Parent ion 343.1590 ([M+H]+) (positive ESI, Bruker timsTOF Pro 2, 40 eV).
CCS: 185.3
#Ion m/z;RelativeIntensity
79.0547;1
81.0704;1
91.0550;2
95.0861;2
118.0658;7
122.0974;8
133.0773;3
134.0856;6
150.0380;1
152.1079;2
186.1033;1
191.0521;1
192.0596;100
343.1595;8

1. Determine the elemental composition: C18H22N4OS
2. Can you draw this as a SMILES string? Cc1ccc(-c2nnc(SCCCC3(C#N)CCOCC3)[nH]2)cc1
